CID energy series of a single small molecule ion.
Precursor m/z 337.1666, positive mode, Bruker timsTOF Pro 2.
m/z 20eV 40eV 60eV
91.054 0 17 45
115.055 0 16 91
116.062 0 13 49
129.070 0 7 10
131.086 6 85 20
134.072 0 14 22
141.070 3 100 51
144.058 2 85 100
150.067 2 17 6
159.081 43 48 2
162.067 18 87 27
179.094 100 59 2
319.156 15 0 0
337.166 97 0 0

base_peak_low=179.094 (C8H11N4O+); base_peak_high=144.058 (C8H6N3+)
adduct: [M+H]+
fragments: 319.156 C19H19N4O+; 179.094 C8H11N4O+; 162.067 C8H8N3O+; 159.081 C11H11O+; 150.067 C7H8N3O+; 144.058 C8H6N3+; 141.070 C11H9+; 134.072 C7H8N3+
formula: C19H20N4O2
smiles: c1ccc(C)c(C2CC2C(=O)NCCc2nnc(-c3ccco3)[nH]2)c1
